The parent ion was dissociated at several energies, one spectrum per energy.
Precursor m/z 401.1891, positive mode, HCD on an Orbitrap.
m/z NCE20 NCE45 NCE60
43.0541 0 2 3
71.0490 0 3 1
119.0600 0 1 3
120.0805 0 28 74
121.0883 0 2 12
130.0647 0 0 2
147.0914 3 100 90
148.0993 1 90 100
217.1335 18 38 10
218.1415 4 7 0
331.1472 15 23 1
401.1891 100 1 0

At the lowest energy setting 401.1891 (C22H29N2O3S+) is the base peak; at the highest, 148.0993 (C9H12N2+) is.
Precursor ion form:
[M+H]+
Which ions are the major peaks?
331.1472 C18H23N2O2S+; 217.1335 C13H17N2O+; 148.0993 C9H12N2+; 147.0914 C9H11N2+; 121.0883 C8H11N+; 120.0805 C8H10N+
Anyone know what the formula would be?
C22H28N2O3S
Q: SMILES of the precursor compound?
Cc1cc(C)c(S(=O)(=O)Nc2ccc3c(c2)N(C(=O)C(C)C)CCC3)cc1C
